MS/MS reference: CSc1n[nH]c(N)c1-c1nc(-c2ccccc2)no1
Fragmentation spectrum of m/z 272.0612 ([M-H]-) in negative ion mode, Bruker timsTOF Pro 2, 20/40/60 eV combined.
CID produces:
81.976 58
107.025 27
124.992 8
126.013 9
135.032 19
138.000 9
153.995 19
169.019 9
183.043 7
184.052 20
257.038 35
272.061 100
